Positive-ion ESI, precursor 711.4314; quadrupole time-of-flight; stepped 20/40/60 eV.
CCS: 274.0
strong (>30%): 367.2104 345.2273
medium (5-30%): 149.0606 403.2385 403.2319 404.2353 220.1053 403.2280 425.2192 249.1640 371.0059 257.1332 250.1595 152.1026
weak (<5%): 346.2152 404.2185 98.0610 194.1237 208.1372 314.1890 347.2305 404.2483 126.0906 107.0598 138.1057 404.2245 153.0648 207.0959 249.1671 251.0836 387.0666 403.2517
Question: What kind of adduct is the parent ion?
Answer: [2M+Na]+
Question: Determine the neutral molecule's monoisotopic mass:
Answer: 344.2212
Question: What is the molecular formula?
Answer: C19H28N4O2
Question: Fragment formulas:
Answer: 367.2104 C19H28N4NaO2+; 149.0606 C9H9O2+; 126.0906 C7H12NO+; 107.0598 C6H7N2+; 98.0610 C5H8NO+
Question: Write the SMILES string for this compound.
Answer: Cc1c(C2C(C(=O)NCCC3=CCCCC3)CC(=O)N2C)cnn1C
